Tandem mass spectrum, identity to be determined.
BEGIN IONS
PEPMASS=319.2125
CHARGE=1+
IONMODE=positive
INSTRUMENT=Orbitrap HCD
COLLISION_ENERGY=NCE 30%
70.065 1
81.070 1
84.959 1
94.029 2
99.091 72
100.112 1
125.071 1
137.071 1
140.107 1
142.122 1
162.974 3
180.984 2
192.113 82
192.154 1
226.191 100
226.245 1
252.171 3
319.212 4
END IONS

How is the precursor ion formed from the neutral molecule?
[M+H]+
Monoisotopic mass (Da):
318.2056
Ion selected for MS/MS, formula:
C17H27N4O2+
Give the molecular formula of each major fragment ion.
226.191 C12H24N3O+; 192.113 C10H14N3O+; 99.091 C5H11N2+
What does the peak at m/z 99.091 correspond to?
C5H11N2+
What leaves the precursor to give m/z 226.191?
C5H3NO
Determine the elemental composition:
C17H26N4O2
Rings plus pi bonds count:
7
Can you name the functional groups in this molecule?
amide, tertiary amine, piperidine, piperazine
Annotated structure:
CC1CCCCN1C(=O)CN1CCN(C(=O)c2ccc[nH]2)CC1
